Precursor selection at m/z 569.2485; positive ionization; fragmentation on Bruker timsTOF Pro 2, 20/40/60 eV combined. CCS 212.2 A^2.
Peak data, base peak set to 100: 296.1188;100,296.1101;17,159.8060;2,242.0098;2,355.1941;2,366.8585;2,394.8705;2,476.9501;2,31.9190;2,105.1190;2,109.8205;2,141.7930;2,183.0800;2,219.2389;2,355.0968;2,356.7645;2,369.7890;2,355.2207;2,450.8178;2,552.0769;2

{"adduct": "[2M+Na]+", "neutral_mass": "273.1289", "formula": "C12H17F2N3O2"}
